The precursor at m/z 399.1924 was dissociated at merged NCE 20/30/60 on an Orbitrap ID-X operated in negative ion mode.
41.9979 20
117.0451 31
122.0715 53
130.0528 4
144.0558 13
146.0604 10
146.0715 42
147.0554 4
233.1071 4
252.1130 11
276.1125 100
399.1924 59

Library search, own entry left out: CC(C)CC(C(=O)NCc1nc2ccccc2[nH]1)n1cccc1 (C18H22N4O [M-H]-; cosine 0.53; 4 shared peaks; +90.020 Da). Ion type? [M-H]-. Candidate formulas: C13H30F2N8S2 (-1.5 ppm), C17H29ClN6O3 (+1.8 ppm), C23H24N6O (-3.7 ppm), C12H30Cl2N10O (+3.9 ppm), C12H29FN8O4S (-4.9 ppm); 43 CHNOPSFCl formulas within 5 ppm. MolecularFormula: C23H24N6O. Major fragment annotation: 276.1125 C17H14N3O-, 252.1130 C15H14N3O-, 146.0715 C8H8N3-, 146.0604 C9H8NO-, 144.0558 C8H6N3-, 122.0715 C6H8N3-, 117.0451 C7H5N2-, 41.9979 CNO-. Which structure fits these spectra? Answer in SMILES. Cc1cc(C)nc(NC(Cc2ccccc2)C(=O)NCc2nc3ccccc3[nH]2)n1.
